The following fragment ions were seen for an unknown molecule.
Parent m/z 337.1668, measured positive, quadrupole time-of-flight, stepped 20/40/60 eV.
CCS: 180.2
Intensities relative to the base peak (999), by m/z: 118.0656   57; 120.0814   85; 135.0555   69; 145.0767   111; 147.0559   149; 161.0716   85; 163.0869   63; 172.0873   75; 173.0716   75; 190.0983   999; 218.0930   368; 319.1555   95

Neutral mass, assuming [M+H]+: 337.1668 - 1.0073 = 336.1595 Da.
Mass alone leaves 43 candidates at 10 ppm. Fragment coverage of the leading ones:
C16H21FN4O3 -0.7 ppm, 100%
C19H20N4O2 +2.7 ppm, 100%
C12H17FN10O +7.3 ppm, 100%
Coverage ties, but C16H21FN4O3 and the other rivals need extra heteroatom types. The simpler C19H20N4O2 is right (+2.7 ppm; RDBE 12).
Annotated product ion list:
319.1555 C19H19N4O+, loss of water (H2O)
218.0930 C11H12N3O2+, loss of C8H9N
190.0983 C10H12N3O+, loss of C9H9NO
147.0559 C8H7N2O+, loss of C11H14N2O
145.0767 C9H9N2+, loss of C10H12N2O2
Q: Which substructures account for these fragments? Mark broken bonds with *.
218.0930 *C(=O)c1cccnc1N1CC(=O)NC(C)C1
190.0983 *c1cccnc1N1CC(=O)NC(C)C1
Hence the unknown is CC1CN(c2ncccc2C(=O)N2CCc3ccccc32)CC(=O)N1, corresponding to C19H20N4O2.
